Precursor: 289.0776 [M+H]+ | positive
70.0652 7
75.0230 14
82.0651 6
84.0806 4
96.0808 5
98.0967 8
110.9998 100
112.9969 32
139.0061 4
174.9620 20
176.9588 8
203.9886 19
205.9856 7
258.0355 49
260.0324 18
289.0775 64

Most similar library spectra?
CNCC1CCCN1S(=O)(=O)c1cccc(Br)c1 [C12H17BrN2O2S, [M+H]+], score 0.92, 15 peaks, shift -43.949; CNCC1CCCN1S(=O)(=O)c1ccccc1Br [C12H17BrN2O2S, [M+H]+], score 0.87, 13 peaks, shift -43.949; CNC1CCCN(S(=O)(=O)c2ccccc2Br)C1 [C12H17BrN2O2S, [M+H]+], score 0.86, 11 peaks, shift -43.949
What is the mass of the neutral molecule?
288.0699
Proposed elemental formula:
C12H17ClN2O2S
Structure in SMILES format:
CNCC1CCCN1S(=O)(=O)c1cccc(Cl)c1
Which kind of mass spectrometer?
Bruker timsTOF Pro 2
CE:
stepped 20/40/60 eV
CCS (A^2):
164.1
